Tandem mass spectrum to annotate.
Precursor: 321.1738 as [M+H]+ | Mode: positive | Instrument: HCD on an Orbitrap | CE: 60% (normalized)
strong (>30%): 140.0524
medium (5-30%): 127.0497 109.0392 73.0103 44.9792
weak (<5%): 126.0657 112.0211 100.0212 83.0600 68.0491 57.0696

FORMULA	C16H24N4OS
SMILES	CC(C)(NC(=O)c1cc(C)n(C(C)(C)C)n1)c1nc(C)cs1
